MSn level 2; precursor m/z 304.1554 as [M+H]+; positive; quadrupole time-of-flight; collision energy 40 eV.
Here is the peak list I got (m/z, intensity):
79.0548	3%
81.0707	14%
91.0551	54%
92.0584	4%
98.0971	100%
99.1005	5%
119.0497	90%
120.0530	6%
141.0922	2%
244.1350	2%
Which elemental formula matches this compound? C17H21NO4. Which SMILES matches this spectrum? COC(=O)C1(NC(=O)C2Cc3ccccc3O2)CCCCC1.
